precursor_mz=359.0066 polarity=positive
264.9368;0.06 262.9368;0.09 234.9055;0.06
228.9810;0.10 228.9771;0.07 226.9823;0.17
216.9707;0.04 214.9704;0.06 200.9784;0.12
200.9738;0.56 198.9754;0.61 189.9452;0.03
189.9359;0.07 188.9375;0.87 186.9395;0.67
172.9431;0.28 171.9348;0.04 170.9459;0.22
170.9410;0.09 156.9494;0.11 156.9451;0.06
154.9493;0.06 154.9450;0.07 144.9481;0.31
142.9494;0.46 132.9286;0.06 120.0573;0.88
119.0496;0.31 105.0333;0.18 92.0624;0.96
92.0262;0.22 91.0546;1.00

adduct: [M+H]+
formula: C13H15BrN2O3S
smiles: CCOc1cc(S(=O)(=O)n2ccnc2CC)ccc1Br
name: 1-(4-bromo-3-ethoxybenzenesulfonyl)-2-ethyl-1H-imidazole
instrument: Bruker timsTOF Pro 2
collision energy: 40 eV
ccs: 172.3
